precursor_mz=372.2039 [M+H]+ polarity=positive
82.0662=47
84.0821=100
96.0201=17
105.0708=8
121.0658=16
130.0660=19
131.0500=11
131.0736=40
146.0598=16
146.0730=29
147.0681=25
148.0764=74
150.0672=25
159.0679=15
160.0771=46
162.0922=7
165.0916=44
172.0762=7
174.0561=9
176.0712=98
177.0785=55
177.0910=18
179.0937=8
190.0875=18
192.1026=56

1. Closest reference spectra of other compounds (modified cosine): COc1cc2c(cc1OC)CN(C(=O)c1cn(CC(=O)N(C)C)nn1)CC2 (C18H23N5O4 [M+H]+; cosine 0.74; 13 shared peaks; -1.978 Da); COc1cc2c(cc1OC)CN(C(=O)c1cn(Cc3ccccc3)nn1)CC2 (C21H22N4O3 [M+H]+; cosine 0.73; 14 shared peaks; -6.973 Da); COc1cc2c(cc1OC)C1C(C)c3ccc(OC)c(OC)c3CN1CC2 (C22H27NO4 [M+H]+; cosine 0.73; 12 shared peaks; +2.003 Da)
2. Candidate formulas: C16H34FNO3S2 (+0.6 ppm), C19H25N5O3 (+2.4 ppm), C17H22FN9 (-4.3 ppm); 49 CHNOPSFCl formulas within 10 ppm
3. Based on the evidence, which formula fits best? C19H25N5O3
4. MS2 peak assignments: 192.1026 C11H14NO2+; 177.0785 C8H9N4O+; 176.0712 C10H10NO2+; 165.0916 C10H13O2+; 160.0771 C10H10NO+; 148.0764 C9H10NO+; 84.0821 C5H10N+; 82.0662 C5H8N+
5. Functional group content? amide, methoxy, secondary amine, benzene ring, piperidine
6. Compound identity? 6,7-dimethoxy-2-[1-(piperidin-4-yl)-1H-1,2,3-triazole-4-carbonyl]-1,2,3,4-tetrahydroisoquinoline
7. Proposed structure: COc1cc2c(cc1OC)CN(C(=O)c1cn(C3CCNCC3)nn1)CC2
8. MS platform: Bruker timsTOF Pro 2
9. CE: 60 eV
10. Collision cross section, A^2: 198.1
